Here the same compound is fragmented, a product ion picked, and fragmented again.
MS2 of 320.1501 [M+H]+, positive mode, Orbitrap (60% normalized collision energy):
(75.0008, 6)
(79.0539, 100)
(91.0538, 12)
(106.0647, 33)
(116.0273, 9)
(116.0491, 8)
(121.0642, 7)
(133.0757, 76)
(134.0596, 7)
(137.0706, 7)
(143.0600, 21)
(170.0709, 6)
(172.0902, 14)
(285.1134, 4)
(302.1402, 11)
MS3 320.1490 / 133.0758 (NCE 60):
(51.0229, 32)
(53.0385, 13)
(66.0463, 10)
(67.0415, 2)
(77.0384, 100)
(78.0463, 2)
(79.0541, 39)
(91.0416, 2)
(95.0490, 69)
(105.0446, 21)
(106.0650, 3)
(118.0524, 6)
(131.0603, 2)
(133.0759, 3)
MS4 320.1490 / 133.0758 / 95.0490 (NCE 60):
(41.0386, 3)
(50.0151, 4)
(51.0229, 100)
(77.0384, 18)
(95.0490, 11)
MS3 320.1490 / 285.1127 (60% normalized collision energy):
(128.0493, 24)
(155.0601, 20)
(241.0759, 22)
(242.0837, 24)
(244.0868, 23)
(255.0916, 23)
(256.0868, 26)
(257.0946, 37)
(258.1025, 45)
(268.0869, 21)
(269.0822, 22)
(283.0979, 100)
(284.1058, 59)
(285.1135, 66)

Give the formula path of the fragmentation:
C18H18N5O+, minus C10H9N3O gives C8H9N2+
C18H18N5O+, minus H5NO gives C18H13N4+
Q: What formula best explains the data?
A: C18H17N5O
Q: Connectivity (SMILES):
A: O=C(Nc1cccc(-c2ccn[nH]2)c1)c1ncnc2c1CCCC2
